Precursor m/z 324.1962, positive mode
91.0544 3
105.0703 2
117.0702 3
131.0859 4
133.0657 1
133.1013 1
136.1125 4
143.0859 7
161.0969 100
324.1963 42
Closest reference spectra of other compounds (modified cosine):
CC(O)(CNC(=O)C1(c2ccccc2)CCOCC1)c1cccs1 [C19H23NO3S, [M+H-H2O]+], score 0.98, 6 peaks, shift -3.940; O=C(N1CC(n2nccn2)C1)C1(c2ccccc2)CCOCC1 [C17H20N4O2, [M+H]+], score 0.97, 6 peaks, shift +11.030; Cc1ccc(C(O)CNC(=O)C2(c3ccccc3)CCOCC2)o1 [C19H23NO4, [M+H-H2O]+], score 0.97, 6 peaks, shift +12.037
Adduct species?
[M+H]+
What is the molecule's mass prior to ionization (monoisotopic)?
323.1885
Possible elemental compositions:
C13H27ClFN5O (+0.3 ppm), C21H25NO2 (+1.2 ppm), C11H23F2N7O2 (+2.5 ppm), C16H26ClN5 (+3.9 ppm), C14H30NO5P (+8.6 ppm); 23 CHNOPSFCl formulas within 10 ppm
Formula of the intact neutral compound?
C21H25NO2
Main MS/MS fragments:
161.0969 C11H13O+, 143.0859 C11H11+, 136.1125 C9H14N+
Compute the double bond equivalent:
10
Report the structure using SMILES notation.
O=C(NCCCc1ccccc1)C1(c2ccccc2)CCOCC1
MS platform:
Bruker timsTOF Pro 2
CE:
20 eV
Collision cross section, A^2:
171.8
